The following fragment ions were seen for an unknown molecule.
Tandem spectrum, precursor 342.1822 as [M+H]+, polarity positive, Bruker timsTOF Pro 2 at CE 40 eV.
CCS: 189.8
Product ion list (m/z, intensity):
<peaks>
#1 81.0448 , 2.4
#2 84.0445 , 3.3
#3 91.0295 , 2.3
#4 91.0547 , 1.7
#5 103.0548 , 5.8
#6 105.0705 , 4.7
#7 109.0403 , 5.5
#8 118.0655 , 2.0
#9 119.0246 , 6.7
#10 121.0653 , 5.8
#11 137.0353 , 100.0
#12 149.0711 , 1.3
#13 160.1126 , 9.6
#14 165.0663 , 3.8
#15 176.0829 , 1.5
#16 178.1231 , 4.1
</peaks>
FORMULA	C19H23N3O3
SMILES	CCOc1ncccc1NC(=O)N1CC(C)OC(c2ccccc2)C1
